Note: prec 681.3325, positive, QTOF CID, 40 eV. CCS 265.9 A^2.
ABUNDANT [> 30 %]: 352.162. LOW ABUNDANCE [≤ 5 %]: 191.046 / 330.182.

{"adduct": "[2M+Na]+", "formula": "C16H22F3N3O"}
